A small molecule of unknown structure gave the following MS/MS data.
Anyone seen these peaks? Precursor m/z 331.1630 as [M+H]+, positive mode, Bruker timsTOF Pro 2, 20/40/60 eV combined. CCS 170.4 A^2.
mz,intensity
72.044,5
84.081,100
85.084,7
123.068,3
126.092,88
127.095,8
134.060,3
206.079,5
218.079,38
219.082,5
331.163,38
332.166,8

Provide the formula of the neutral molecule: C16H21F3N2O2
Any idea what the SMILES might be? CC(=O)N1CCC(Nc2ccc(C)cc2OCC(F)(F)F)CC1
